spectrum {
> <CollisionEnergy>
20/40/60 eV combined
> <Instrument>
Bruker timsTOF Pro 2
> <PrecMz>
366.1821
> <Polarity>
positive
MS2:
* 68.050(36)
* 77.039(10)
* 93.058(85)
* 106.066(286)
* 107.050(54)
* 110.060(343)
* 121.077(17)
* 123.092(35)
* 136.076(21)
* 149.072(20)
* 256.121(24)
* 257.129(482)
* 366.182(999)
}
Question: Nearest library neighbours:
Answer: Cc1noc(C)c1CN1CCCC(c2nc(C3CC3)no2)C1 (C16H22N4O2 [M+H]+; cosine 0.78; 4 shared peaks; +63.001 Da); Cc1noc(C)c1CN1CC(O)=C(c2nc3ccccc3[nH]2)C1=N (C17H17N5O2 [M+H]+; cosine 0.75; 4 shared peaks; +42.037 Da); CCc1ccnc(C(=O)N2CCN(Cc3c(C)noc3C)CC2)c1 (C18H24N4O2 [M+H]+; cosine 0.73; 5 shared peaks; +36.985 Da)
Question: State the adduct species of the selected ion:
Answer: [M+H]+
Question: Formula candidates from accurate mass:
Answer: C10H26ClF2N7O3 (-1.5 ppm), C21H23N3O3 (+2.4 ppm), C12H28N7O2PS (-4.0 ppm), C13H28ClN7OS (-4.5 ppm), C11H27N9OS2 (-8.7 ppm); 54 CHNOPSFCl formulas within 10 ppm
Question: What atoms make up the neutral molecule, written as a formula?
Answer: C21H23N3O3
Question: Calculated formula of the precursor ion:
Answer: C21H24N3O3+
Question: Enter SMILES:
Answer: o1nc(C)c(COc2ccc(CC(=O)NCCc3cccnc3)cc2)c1C
